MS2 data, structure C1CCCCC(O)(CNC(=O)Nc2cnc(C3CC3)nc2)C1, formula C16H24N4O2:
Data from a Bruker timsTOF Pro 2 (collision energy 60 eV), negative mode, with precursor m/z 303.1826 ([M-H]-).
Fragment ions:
strong (>30%): 134.073 107.062
medium (5-30%): 133.065 107.049 106.054
CCS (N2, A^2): 182.4
